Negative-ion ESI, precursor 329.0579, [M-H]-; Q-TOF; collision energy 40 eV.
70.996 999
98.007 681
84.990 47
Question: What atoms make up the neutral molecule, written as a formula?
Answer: C14H13F3N2O2S
Question: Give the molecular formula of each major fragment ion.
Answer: 98.007 C4H4NS-, 84.990 CF3O-
Question: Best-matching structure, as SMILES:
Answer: Cc1ncsc1C(=O)NCCc1ccc(OC(F)(F)F)cc1
